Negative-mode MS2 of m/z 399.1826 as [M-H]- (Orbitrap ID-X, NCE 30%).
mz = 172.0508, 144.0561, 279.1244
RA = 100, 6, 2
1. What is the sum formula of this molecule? C24H24N4O2
2. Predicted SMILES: O=C(CCc1nc2ncccc2[nH]1)N(Cc1ccccc1)CC(O)c1ccccc1
